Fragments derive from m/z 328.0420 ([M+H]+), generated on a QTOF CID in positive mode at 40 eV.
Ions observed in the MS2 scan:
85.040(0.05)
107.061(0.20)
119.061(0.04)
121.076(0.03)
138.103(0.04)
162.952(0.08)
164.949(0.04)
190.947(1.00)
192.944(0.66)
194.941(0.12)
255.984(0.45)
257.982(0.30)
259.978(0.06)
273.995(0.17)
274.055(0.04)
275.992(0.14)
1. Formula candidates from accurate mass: C14H12Cl2FN3O (+1.8 ppm), C12H11ClFN5OS (-2.9 ppm), C15H12F3NS2 (-4.9 ppm), C10H4F3N7O3 (+6.0 ppm); 90 CHNOPSFCl formulas within 10 ppm
2. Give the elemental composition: C14H12Cl2FN3O
3. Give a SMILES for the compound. C1CC1Cn1ccnc1NC(=O)c1cc(F)c(Cl)cc1Cl
